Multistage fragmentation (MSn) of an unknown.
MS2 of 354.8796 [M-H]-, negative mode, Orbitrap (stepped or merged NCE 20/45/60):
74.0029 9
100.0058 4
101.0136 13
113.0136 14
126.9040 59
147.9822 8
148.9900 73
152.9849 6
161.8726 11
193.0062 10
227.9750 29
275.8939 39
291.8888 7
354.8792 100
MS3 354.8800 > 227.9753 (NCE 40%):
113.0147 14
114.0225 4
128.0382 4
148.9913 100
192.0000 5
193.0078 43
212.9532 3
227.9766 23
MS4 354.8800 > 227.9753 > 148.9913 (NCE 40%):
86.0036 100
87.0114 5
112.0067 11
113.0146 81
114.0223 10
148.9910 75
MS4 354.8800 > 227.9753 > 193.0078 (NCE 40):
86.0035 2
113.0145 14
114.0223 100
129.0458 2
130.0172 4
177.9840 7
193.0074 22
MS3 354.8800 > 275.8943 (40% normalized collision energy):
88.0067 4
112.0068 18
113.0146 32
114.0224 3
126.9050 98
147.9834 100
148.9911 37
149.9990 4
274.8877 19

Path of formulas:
C8H5ClIN2O2S- -(I)-> C8H5ClN2O2S- -(CH3O2S)-> C7H2ClN2-
C8H5ClIN2O2S- -(I)-> C8H5ClN2O2S- -(Cl)-> C8H5N2O2S-
C8H5ClIN2O2S- -(CH3O2S)-> C7H2ClIN2-
{"formula": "C8H6ClIN2O2S", "smiles": "CS(=O)(=O)c1nc2cc(I)c(Cl)cc2[nH]1"}
